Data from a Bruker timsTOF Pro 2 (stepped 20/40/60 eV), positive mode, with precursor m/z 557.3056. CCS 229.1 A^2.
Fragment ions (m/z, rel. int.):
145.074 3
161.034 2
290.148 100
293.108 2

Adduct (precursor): [2M+Na]+
So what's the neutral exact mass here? 267.1583
State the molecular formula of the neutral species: C13H21N3O3
Can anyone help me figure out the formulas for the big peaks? 290.148 C13H21N3NaO3+, 145.074 C7H10N2Na+
Key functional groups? urea; morpholine
Assigned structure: CCC1(C)CN(C(=O)NCc2ncoc2C)CCO1
